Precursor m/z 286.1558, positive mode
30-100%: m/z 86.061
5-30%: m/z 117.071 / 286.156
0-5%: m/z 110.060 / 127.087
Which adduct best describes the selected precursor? [M+H]+
Neutral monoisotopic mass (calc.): 285.1477
Formula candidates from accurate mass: C16H19N3O2 (+2.8 ppm), C11H20ClN7 (+5.8 ppm), C8H24ClN7S (-6.0 ppm); 21 CHNOPSFCl formulas within 10 ppm
What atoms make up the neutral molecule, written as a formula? C16H19N3O2
Note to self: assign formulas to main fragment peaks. 117.071 C9H9+, 86.061 C4H8NO+
Substructure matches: urea, benzene ring
Predicted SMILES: C1c2ccccc2CC1NC(=O)Nc1c(C)noc1CC
MS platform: Bruker timsTOF Pro 2
Energy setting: 20 eV
Collision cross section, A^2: 167.4
